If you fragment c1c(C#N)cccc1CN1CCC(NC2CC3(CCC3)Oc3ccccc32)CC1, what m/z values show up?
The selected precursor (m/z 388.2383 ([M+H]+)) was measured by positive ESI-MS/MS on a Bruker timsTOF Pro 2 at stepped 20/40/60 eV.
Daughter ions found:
strong (>30%): 116.050 131.049 388.238
medium (5-30%): 70.067 91.054 107.050 145.077 173.098
